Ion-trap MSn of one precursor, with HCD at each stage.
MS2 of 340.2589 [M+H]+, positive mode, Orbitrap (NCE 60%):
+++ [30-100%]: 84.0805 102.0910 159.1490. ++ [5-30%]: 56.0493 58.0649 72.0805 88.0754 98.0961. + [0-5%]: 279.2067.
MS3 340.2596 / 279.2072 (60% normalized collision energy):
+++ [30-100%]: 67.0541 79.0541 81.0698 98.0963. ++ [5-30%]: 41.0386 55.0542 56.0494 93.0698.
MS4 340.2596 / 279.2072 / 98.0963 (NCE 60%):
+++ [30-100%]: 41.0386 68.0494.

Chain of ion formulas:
C18H34N3O3+, minus C2H7NO gives C16H27N2O2+, minus C10H15NO2 gives C6H12N+
Formula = C18H33N3O3
Smiles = CC1CN(C(=O)NCC2CCOC3(CCC3)C2)CC(C)N1CCO
